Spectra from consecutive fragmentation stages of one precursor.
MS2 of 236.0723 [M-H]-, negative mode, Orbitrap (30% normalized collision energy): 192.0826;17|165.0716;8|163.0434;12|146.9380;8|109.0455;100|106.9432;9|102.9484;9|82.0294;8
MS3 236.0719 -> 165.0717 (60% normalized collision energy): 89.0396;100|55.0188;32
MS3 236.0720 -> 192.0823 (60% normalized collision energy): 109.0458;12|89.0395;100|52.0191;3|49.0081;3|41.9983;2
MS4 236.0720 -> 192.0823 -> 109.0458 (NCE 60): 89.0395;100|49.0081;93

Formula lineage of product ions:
C12H11FNO3- -(CO2)-> C11H11FNO- -(C4H5NO)-> C7H6F-
- So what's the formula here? C12H12FNO3
- Structure, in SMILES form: Cc1cc(F)cc(C(=O)NC2(C(=O)O)CC2)c1
